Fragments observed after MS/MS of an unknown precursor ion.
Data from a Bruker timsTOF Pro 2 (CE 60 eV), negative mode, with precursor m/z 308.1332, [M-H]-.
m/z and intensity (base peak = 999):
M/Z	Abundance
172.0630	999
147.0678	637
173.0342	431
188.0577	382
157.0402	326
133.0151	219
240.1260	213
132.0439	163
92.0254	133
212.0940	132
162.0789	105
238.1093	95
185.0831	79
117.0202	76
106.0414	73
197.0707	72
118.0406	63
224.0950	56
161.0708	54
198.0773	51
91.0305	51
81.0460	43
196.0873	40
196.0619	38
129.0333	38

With [M-H]- as the ion type, we get M = 308.1332 + 1.0073 = 309.1405.
Candidate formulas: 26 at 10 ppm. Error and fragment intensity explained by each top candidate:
C14H17F2N5O +1.2 ppm, 97%
C12H22F2N3O2P -4.2 ppm, 75%
C17H16FN5 +4.9 ppm, 77%
C13H21F2NO5 +5.5 ppm, 90%
In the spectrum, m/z 81.0460 is attributed to C4H5N2- from C14H17F2N5O, which C13H21F2NO5 cannot reproduce.
C14H17F2N5O explains the most fragment signal, so it is taken as the formula (+1.2 ppm, 8 rings plus double bonds).
Key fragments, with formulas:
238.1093 C13H12N5-, loss of CH4F2O
212.0940 C11H10N5-, loss of C3H6F2O
188.0577 C8H6N5O-, loss of C6H10F2
173.0342 C7H3N5O-, loss of C7H13F2
172.0630 C8H6N5-, loss of C6H10F2O
162.0789 C7H8N5-, loss of C7H8F2O
157.0402 C9H5N2O-, loss of C5H11F2N3
147.0678 C7H7N4-, loss of C7H9F2NO
92.0254 C4H2N3-, loss of C10H14F2N2O
Answer: C14H17F2N5O, Cn1ccnc1-c1cc(NC(=O)C2(C(F)F)CCCC2)[nH]n1
